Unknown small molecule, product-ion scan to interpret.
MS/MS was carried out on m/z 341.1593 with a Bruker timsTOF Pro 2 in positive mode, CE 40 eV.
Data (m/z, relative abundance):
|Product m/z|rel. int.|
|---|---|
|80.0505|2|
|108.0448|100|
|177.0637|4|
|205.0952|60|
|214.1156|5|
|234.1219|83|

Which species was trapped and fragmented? [M+H]+
Suggest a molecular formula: C16H19F3N4O
SMILES: Cc1[nH]ccc1C(=O)N1CCCC(c2nc(C(F)(F)F)cn2C)C1
